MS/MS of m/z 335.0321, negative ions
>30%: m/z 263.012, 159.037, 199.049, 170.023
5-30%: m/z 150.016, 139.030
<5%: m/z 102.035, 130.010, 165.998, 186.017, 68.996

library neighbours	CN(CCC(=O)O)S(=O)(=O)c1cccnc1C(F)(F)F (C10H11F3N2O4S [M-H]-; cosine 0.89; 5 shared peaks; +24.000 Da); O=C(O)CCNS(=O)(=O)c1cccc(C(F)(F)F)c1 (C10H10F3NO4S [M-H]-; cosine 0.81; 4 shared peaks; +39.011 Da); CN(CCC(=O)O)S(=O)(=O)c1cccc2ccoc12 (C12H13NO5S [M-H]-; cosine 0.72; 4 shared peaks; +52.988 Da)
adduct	[M-H]-
neutral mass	336.0392
formula	C12H11F3N2O4S
name	3-[N-methyl-3-cyano-4-(trifluoromethyl)benzenesulfonamido]propanoic acid
smiles	CN(CCC(=O)O)S(=O)(=O)c1ccc(C(F)(F)F)c(C#N)c1
instrument	Bruker timsTOF Pro 2
collision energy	20/40/60 eV combined
ccs	161.7
